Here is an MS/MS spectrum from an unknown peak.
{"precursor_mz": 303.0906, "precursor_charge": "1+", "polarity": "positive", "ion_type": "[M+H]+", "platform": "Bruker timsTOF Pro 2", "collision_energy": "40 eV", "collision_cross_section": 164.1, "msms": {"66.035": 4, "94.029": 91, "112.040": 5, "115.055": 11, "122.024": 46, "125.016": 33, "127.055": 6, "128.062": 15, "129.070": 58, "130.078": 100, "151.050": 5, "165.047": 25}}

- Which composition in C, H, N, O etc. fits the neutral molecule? C16H15ClN2O2
- Structure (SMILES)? c1(C2CCCN2C(=O)c2cccc(=O)[nH]2)ccccc1Cl
